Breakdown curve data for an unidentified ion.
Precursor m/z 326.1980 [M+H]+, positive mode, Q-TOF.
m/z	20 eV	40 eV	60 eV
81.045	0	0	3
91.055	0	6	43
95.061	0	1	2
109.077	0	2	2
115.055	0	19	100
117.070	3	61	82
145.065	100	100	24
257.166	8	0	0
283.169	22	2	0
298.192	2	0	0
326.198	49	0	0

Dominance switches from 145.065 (C10H9O+) to 115.055 (C9H7+) across the collision energy range.
Assign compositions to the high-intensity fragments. 145.065 C10H9O+; 117.070 C9H9+; 115.055 C9H7+; 91.055 C7H7+. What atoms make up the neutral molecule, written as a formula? C18H23N5O. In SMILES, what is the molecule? CN(C)C1CN(C(=O)c2cccc3c2CCC3)CC1n1ccnn1.
